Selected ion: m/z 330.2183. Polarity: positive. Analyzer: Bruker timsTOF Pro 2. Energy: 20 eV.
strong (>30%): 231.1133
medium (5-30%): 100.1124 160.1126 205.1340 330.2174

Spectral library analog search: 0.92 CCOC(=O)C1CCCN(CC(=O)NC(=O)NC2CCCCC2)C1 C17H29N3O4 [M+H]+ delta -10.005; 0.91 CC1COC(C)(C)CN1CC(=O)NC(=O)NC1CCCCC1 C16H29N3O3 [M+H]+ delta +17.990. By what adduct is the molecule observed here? [M+H]+. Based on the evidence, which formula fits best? C19H27N3O2. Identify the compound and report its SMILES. O=C(CN1CCC(c2ccccc2)C1)NC(=O)NC1CCCCC1.
